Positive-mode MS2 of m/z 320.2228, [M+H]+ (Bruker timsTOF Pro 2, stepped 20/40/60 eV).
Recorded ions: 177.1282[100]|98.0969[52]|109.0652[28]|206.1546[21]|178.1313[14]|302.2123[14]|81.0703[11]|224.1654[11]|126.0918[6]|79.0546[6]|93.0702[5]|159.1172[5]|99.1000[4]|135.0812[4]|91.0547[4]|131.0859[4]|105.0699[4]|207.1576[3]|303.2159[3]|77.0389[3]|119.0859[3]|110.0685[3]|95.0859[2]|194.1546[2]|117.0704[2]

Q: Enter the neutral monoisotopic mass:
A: 319.2147
Q: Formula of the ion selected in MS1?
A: C19H30NO3+
Q: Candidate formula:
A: C19H29NO3
Q: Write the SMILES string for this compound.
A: CCc1ccc(C2CC(C)CCN2C(=O)CC2(O)CCCC2)o1
